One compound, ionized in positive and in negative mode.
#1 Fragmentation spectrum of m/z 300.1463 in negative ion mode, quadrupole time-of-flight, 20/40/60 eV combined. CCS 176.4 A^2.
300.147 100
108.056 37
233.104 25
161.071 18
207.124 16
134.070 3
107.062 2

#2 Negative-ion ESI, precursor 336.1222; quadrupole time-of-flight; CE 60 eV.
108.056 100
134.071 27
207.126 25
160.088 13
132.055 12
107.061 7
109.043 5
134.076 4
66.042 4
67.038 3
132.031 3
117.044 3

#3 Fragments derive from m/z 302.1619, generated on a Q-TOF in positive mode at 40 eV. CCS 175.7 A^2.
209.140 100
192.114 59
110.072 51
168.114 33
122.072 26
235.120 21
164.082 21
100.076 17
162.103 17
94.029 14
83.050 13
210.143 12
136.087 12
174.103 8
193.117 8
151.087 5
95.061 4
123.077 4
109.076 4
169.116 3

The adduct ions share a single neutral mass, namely 301.1536 from 300.1463 as [M-H]-, 301.1528 from 336.1222 as [M+Cl]-, 301.1546 from 302.1619 as [M+H]+.
- Which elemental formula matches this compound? C15H19N5O2
- Annotate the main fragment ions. from the [M-H]- precursor, 233.104 C11H13N4O2-; 207.124 C10H15N4O-; 161.071 C9H9N2O-; 108.056 C5H6N3-
- Structure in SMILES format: Cc1nccc(NC2COCCC2NC(=O)c2ccc[nH]2)n1
